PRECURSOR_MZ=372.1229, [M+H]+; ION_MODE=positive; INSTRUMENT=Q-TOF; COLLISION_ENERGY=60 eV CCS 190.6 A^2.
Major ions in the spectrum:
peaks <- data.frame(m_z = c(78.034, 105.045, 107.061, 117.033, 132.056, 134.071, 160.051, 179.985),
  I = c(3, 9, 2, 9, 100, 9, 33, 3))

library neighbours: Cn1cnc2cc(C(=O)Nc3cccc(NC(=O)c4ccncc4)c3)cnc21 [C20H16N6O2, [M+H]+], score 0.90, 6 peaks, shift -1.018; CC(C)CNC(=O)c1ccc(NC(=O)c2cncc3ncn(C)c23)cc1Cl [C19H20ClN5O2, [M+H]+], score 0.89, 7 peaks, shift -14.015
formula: C18H18ClN5O2
precursor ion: C18H19ClN5O2+
smiles: CCCNC(=O)c1ccc(NC(=O)c2cncc3ncn(C)c23)cc1Cl
